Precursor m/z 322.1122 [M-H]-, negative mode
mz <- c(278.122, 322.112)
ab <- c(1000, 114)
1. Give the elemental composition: C16H21NO4S
2. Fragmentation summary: 278.122 C15H20NO2S-
3. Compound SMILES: O=C(O)CC1CCCCN1S(=O)(=O)c1ccc2c(c1)CCC2
4. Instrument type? Orbitrap ID-X
5. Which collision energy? NCE 20%
